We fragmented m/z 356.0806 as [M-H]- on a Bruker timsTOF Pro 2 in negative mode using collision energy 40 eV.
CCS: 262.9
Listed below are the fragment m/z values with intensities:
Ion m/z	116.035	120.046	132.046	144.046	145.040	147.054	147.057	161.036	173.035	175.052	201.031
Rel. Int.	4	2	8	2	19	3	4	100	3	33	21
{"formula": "C18H16ClN3O3", "smiles": "CC(NC(=O)Cn1c(=O)[nH]c(=O)c2ccccc21)c1ccccc1Cl", "name": "N-[(1R)-1-(2-chlorophenyl)ethyl]-2-(2,4-dioxo-1,2,3,4-tetrahydroquinazolin-1-yl)acetamide"}
